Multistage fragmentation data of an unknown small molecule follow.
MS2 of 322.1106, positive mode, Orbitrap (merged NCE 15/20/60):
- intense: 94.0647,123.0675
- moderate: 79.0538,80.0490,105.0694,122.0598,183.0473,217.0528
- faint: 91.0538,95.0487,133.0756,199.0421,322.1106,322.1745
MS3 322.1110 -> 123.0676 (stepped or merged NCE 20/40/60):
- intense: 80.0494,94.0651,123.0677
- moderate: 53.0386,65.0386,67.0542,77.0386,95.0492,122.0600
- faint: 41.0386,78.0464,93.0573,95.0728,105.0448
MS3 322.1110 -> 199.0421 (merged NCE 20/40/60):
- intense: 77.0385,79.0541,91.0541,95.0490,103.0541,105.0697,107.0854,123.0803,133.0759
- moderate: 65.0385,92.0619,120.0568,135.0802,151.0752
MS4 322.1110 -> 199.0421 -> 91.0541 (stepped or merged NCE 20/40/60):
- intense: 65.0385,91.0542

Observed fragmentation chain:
C16H20NO4S+ -(C9H11O3S)-> C7H9NO+
C16H20NO4S+ -(C7H9NO)-> C9H11O3S+ -(C2H4O3S)-> C7H7+
1. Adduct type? [M+H-H2O]+
2. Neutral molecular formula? C16H21NO5S
3. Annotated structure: COc1cc(C)c(C)cc1S(=O)(=O)NCC(C)(O)c1ccco1
